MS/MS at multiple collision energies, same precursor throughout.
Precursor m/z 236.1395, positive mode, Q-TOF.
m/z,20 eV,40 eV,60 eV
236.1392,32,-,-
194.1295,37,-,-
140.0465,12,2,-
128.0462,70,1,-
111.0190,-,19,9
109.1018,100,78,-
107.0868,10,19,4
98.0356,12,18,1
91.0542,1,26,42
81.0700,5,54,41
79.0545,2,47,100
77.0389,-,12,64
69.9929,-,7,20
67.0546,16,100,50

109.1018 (C8H13+) is most intense at low collision energy but is overtaken by 79.0545 (C6H7+) at high collision energy.
1. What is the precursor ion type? [M+H-CH3OH]+
2. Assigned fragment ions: 194.1295 C10H16N3O+; 140.0465 C5H6N3O2+; 128.0462 C4H6N3O2+; 111.0190 C4H3N2O2+; 109.1018 C8H13+; 107.0868 C8H11+; 98.0356 C3H4N3O+; 91.0542 C7H7+
3. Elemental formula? C13H21N3O3
4. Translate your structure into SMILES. COC1(CNC(=O)c2noc(C)n2)CCCCCC1
